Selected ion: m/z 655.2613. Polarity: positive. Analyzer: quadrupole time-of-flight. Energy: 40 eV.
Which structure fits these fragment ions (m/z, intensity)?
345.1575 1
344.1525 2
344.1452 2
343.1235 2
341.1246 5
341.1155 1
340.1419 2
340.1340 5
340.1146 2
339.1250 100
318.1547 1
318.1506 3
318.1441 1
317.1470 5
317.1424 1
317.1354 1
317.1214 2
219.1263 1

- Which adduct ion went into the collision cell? [2M+Na]+
- Assigned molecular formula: C16H20N4OS
- Assign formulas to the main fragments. 339.1250 C16H20N4NaOS+
- SMILES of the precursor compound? Cc1ccc(C(=O)N2CCC(c3nnc4n3CCC4)CC2)s1
- Name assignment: 1-(5-methylthiophene-2-carbonyl)-4-{5H,6H,7H-pyrrolo[2,1-c][1,2,4]triazol-3-yl}piperidine
